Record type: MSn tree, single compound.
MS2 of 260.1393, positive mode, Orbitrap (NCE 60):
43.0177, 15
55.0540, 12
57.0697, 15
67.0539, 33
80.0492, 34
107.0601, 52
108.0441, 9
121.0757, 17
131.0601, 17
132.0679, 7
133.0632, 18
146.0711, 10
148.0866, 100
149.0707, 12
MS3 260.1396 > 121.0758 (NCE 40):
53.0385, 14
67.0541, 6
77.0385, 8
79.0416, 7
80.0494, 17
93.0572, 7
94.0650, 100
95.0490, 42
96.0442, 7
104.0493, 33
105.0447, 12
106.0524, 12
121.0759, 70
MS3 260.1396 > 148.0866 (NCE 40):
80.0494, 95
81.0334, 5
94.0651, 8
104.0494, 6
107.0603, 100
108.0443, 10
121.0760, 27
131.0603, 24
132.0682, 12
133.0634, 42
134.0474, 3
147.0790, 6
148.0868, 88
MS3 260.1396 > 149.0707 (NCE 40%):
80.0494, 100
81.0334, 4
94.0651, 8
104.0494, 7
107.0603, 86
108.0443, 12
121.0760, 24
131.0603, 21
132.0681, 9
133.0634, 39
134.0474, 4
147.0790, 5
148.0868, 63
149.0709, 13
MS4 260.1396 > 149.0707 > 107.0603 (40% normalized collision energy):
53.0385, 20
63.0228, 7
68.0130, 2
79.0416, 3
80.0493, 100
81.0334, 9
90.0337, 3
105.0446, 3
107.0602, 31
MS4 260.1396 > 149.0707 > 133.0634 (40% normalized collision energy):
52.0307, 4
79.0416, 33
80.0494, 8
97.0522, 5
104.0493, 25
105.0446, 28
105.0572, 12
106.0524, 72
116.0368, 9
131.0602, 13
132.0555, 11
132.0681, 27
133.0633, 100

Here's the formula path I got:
C14H18N3O2+ -(C6H8O2)-> C8H10N3+
- PRECURSOR_TYPE: [M+H]+
- What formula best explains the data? C14H17N3O2
- Write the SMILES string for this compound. Cc1[nH]nc2cc(NC(=O)C3CCOCC3)ccc12
- Library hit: N-(3-methyl-1H-indazol-6-yl)oxane-4-carboxamide
